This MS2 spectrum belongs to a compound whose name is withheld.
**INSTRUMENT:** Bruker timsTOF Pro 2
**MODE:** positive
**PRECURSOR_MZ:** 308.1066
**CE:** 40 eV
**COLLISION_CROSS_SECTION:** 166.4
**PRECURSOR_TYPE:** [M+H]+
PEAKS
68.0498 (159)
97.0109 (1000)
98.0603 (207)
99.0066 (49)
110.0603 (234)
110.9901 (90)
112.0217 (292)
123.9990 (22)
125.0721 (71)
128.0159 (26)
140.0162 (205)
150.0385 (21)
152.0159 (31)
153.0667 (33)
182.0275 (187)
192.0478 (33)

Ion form [M+H]+; neutral M computed as 308.1066 - 1.0073 = 307.0993.
Candidates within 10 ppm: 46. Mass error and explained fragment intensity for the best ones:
C14H17N3O3S +0.9 ppm, 100%
C8H18N7O2PS +4.2 ppm, 100%
C11H15F2N3O5 +4.4 ppm, 100%
Tie-break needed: C14H17N3O3S = C11H15F2N3O5 on fragment coverage. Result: C14H17N3O3S (+0.9 ppm, RDBE 8).
Explained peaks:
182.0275 C8H8NO2S+, loss of C6H10N2O
140.0162 C6H6NOS+, loss of C8H12N2O2
125.0721 C6H9N2O+, loss of C8H9NO2S
112.0217 C5H6NS+, loss of C9H12N2O3
110.9901 C5H3OS+, loss of C9H15N3O2
110.0603 C6H8NO+, loss of C8H10N2O2S
98.0603 C5H8NO+, loss of C9H10N2O2S
97.0109 C5H5S+, loss of C9H13N3O3
68.0498 C4H6N+, loss of C10H12N2O3S
Putative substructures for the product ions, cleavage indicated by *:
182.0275 *C(=O)c1ccc(CNC(C)=O)s1
125.0721 *NCc1c(C)noc1C
112.0217 *NCc1ccc(*)s1
110.9901 *C(=O)c1ccc(*)s1
Result: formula C14H17N3O3S, SMILES CC(=O)NCc1ccc(C(=O)NCc2c(C)noc2C)s1
